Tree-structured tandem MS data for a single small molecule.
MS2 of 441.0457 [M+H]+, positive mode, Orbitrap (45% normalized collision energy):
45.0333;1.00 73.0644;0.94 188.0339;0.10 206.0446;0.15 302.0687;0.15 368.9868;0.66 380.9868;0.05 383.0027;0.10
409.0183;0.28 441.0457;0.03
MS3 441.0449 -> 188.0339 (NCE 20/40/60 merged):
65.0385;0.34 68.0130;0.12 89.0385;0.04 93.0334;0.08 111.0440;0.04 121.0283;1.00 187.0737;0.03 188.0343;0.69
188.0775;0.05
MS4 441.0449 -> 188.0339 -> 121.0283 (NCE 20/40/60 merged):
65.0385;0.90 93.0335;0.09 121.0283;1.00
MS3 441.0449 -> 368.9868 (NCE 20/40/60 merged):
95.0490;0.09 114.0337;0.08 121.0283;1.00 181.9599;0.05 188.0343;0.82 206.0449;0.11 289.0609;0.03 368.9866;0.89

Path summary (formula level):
C21H18BrN2O4+ -(C4H8O)-> C17H10BrN2O3+
Question: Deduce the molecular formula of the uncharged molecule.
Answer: C21H17BrN2O4
Question: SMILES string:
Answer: COCCCn1c(-c2ccc(Br)cc2)nc2oc3ccccc3c(=O)c2c1=O
